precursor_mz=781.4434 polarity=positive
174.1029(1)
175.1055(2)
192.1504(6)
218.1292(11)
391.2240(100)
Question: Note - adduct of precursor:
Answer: [2M+H]+
Question: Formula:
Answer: C22H26N6O
Question: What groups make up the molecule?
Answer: urea, benzene ring, pyridine, piperidine, pyrazole
Question: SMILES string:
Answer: Cn1cc(-c2ccccc2)c(NC(=O)NCc2ccnc(N3CCCCC3)c2)n1
Question: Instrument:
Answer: Bruker timsTOF Pro 2
Question: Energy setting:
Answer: stepped 20/40/60 eV
Question: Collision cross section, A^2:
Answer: 280.8
